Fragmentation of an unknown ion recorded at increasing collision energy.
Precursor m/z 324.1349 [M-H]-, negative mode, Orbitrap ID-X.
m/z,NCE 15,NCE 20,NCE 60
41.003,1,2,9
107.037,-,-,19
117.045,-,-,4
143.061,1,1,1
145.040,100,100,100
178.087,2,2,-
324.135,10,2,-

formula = C18H19N3O3
smiles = c1cc(OCC)ccc1NC(=O)CC1Nc2ccccc2NC1=O
